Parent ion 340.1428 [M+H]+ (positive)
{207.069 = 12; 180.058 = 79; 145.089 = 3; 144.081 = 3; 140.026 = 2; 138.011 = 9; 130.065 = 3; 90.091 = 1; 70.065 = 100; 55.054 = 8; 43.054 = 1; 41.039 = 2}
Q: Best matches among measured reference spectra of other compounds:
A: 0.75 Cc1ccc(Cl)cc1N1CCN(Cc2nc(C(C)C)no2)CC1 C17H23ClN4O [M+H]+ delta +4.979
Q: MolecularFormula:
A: C16H22ClN3O3
Q: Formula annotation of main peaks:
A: 207.069 C11H12ClN2+; 180.058 C10H11ClN+; 145.089 C10H11N+; 144.081 C10H10N+; 138.011 C7H5ClN+; 70.065 C4H8N+; 55.054 C4H7+
Q: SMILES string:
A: CCC(CO)NC(=O)NC1CCCN(c2ccccc2Cl)C1=O
Q: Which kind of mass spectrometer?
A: Orbitrap ID-X
Q: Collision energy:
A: 60% (normalized)
